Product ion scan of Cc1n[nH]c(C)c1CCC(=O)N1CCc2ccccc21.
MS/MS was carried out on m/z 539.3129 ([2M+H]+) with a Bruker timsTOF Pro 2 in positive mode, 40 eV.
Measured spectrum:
mz,intensity,formula
109.077,15,C6H9N2+
120.080,9,
151.089,18,C8H11N2O+
270.161,100,C16H20N3O+
Collision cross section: 231.3
